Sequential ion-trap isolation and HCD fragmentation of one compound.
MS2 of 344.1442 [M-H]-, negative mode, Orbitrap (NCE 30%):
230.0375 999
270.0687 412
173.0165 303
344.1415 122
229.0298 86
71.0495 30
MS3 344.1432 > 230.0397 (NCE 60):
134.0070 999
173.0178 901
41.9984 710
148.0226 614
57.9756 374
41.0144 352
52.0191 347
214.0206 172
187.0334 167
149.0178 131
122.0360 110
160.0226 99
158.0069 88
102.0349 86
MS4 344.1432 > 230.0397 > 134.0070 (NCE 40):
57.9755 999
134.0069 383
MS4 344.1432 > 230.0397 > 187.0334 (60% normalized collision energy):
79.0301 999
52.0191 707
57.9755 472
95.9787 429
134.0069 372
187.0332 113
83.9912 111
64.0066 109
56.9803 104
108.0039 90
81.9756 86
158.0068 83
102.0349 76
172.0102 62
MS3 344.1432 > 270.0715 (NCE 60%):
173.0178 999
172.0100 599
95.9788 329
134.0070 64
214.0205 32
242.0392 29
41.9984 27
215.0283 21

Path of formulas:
C18H22N3O2S- -(C7H14O)-> C11H8N3OS- -(C4H4N2O)-> C7H4NS-
C18H22N3O2S- -(C7H14O)-> C11H8N3OS- -(CHNO)-> C10H7N2S-
C18H22N3O2S- -(C4H10O)-> C14H12N3OS-
Q: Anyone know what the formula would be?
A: C18H23N3O2S
Q: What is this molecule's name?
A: (Chimeric precursor selection)
Q: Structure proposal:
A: CCCCOCCCN1CC(=O)C(c2nc3ccccc3s2)=C1N
